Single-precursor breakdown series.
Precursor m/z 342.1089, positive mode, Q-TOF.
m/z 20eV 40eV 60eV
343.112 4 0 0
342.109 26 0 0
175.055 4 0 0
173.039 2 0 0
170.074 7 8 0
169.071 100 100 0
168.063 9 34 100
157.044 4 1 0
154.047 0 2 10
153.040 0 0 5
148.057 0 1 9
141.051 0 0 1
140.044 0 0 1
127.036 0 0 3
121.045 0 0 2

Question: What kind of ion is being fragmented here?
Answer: [M+H]+
Question: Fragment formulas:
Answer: 168.063 C9H8F2N+
Question: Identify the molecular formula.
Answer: C15H17F2N3O2S
Question: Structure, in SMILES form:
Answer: CC(C)n1cnc(S(=O)(=O)N2CCCc3cc(F)cc(F)c32)c1
